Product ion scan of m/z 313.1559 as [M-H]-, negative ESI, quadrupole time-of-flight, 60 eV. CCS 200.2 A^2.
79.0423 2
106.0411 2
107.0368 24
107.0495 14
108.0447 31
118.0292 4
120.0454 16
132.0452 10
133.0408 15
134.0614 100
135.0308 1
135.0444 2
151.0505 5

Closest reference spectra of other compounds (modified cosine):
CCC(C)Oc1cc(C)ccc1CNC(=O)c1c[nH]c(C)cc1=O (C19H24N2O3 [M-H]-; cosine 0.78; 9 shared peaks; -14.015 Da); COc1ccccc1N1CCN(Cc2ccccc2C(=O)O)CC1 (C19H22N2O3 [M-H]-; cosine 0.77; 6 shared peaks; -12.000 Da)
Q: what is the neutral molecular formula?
C18H22N2O3
Determine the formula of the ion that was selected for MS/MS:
C18H21N2O3-
Fragment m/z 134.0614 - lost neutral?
C10H13NO2
Which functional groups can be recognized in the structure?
amide, benzene ring, pyridine
Propose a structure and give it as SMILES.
CCCOc1ccc(CNC(=O)c2c[nH]c(C)cc2=O)c(C)c1
